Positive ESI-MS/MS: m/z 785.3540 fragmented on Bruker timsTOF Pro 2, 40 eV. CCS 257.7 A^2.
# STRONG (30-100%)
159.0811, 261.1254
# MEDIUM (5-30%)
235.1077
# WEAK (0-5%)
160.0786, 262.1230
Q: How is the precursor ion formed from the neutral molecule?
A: [2M+H]+
Q: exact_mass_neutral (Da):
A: 392.1736
Q: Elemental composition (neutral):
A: C23H24N2O4
Q: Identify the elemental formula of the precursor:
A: C46H49N4O8+
Q: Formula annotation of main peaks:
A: 235.1077 C12H15N2O3+, 159.0811 C11H11O+
Q: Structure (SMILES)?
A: Cc1c(C(C)NC(=O)COc2ccc(N3CCCC3=O)cc2)oc2ccccc12
